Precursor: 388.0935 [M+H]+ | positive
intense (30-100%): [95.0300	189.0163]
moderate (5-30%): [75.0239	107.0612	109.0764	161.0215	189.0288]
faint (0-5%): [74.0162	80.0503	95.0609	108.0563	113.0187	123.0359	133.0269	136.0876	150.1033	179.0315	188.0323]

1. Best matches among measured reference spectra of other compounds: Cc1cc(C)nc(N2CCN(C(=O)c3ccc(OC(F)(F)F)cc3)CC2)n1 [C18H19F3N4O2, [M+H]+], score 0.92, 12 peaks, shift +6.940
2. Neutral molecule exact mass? 387.0864
3. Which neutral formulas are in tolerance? C16H16F3N3O3S (-0.6 ppm), C16H13F4N3O4 (+5.2 ppm), C10H15F2N5O9 (+6.3 ppm), C12H21NO11S (+7.0 ppm), C25H13N3S (+8.3 ppm); 170 CHNOPSFCl formulas within 10 ppm
4. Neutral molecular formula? C16H16F3N3O3S
5. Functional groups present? amide, benzene ring, pyrazole, trifluoromethyl
6. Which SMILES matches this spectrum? Cn1cc(C2CS(=O)CCN2C(=O)c2ccc(OC(F)(F)F)cc2)cn1
7. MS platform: Bruker timsTOF Pro 2
8. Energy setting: 60 eV
9. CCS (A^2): 193.8
